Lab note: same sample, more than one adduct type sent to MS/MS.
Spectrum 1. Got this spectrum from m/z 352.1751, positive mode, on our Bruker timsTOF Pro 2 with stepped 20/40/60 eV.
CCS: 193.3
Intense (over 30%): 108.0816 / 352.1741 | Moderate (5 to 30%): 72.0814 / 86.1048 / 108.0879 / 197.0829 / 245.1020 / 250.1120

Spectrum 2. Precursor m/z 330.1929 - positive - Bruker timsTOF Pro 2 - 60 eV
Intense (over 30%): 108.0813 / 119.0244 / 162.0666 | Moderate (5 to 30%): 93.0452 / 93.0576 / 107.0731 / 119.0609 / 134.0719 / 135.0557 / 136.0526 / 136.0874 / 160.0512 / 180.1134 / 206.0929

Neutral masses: 329.1859 from 352.1751 as [M+Na]+; 329.1856 from 330.1929 as [M+H]+.
formula: C17H23N5O2
fragments: from the [M+Na]+ precursor, 245.1020 C10H14N4NaO2+; 197.0829 C11H9N4+; 108.0816 C7H10N+; 72.0814 C4H10N+
name: 3-[(1,5-dimethyl-1H-pyrrol-2-yl)methyl]-1-[6-(morpholin-4-yl)pyridin-3-yl]urea
smiles: Cc1ccc(CNC(=O)Nc2ccc(N3CCOCC3)nc2)n1C
